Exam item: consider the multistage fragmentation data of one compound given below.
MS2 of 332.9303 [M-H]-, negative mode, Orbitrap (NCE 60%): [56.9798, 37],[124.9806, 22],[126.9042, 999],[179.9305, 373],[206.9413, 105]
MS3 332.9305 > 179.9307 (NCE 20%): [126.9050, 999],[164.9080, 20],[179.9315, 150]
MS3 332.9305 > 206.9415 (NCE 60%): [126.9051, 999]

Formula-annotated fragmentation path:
C8H6IN4OS- -(C4H2N2OS)-> C4H4IN2-
- What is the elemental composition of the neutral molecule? C8H7IN4OS
- Give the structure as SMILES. Cn1ncc(I)c1C(=O)Nc1nccs1
- Any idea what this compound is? 4-iodo-1-methyl-N-(1,3-thiazol-2-yl)-1H-pyrazole-5-carboxamide
